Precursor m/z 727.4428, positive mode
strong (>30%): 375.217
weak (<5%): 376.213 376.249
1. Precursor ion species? [2M+Na]+
2. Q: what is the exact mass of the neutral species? 352.2263
3. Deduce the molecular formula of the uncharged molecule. C21H28N4O
4. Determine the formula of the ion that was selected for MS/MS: C42H56N8NaO2+
5. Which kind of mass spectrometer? Bruker timsTOF Pro 2
6. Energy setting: 40 eV
7. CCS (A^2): 286.3
